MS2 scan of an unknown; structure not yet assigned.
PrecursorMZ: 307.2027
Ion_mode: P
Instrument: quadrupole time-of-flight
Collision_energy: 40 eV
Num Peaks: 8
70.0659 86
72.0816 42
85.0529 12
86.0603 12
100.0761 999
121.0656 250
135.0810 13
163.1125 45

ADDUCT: [M+H]+
FORMULA: C17H26N2O3
SMILES: COc1ccc(CC(C)CNC(=O)C2CN(C)CCO2)cc1
